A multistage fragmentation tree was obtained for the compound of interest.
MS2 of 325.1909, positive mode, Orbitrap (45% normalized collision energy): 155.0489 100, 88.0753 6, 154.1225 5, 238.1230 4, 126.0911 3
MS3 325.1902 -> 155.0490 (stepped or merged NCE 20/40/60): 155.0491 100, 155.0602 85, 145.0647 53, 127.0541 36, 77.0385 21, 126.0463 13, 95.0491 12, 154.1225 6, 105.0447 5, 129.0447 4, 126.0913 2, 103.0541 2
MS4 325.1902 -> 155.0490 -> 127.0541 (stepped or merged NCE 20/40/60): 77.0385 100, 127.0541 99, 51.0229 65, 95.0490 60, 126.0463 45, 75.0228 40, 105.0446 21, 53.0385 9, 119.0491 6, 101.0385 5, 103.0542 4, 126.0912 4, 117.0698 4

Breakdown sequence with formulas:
C20H25N2O2+ -(C9H18N2O)-> C11H7O+ -(CO)-> C10H7+
1. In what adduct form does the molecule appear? [M+H]+
2. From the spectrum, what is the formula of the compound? C20H24N2O2
3. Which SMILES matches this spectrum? O=C(NCC1(N2CCOCC2)CCC1)c1cccc2ccccc12
